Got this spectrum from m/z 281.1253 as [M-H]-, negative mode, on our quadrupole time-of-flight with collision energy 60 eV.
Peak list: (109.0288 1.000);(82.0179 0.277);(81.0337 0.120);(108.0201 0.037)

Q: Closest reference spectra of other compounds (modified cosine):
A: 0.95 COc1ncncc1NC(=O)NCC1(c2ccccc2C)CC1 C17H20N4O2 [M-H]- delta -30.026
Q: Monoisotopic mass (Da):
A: 282.1328
Q: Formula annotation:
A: C12H18N4O4
Q: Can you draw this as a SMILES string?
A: COc1cncnc1NC(=O)NCC1(O)CCOCC1
